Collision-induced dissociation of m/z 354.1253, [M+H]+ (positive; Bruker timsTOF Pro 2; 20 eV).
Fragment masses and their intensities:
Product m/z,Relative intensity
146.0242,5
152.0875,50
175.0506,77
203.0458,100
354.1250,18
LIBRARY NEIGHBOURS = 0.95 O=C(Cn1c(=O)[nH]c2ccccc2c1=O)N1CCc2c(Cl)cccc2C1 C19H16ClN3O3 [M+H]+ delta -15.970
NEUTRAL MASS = 353.1176
FORMULA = C19H16FN3O3
SMILES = O=C(Cn1c(=O)[nH]c2ccccc2c1=O)N1CCc2ccc(F)cc2C1
